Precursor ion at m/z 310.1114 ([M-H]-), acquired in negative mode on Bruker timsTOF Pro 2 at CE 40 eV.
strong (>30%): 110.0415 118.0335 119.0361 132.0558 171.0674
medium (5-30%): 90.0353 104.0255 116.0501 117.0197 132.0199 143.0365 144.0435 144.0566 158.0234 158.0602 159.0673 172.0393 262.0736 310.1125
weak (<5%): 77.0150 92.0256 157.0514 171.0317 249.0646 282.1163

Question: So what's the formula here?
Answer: C16H14FN5O
Question: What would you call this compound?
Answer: 5-{[1-(2-fluorophenyl)-2-oxopiperidin-3-yl]amino}pyrazine-2-carbonitrile
Question: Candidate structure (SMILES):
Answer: N#Cc1cnc(NC2CCCN(c3ccccc3F)C2=O)cn1
